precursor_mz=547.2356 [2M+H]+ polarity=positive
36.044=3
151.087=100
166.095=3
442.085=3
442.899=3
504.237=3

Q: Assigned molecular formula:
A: C11H19N3O3S
Q: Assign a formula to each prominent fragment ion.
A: 151.087 C8H11N2O+
Q: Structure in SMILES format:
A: CC(C)Cc1cc(C(=O)NCCS(C)(=O)=O)[nH]n1
Q: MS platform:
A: Bruker timsTOF Pro 2
Q: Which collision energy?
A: 60 eV
Q: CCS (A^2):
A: 234.7
